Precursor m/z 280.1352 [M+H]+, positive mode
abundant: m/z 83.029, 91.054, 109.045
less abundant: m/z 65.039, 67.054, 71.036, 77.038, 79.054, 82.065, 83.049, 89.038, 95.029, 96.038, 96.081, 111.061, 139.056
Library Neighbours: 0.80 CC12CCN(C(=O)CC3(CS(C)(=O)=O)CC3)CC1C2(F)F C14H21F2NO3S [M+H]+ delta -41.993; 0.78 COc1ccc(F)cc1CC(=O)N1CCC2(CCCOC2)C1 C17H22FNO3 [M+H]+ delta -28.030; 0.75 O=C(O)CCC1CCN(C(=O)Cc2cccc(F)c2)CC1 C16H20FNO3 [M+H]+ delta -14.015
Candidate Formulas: C15H18FNO3 (+3.1 ppm), C18H17NO2 (+7.1 ppm), C8H15F2N7O2 (+8.6 ppm), C10H16F3N5O (-9.9 ppm); 18 CHNOPSFCl formulas within 10 ppm
Formula: C15H18FNO3
Fragments: 109.045 C7H6F+; 95.029 C6H4F+; 91.054 C7H7+; 83.029 C5H4F+; 71.036 C3H5NO+
Diagnostic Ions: 109.045 = fluorobenzyl; 77.038 = phenyl
Smiles: Cc1ccc(F)c(OCC(=O)N2CC3(CCOC3)C2)c1
Name: 2-(2-fluoro-5-methylphenoxy)-1-{6-oxa-2-azaspiro[3.4]octan-2-yl}ethan-1-one
Instrument: Bruker timsTOF Pro 2
Collision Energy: 60 eV
Ccs: 167.2
